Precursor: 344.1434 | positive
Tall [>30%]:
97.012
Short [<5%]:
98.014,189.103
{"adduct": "[M+H]+", "formula": "C18H21N3O2S", "fragments": "97.012 C5H5S+", "smiles": "CN(CC(=O)Nc1cccc(N2CCCC2=O)c1)Cc1ccsc1", "instrument": "Bruker timsTOF Pro 2", "collision_energy": "60 eV", "ccs": "180.4"}
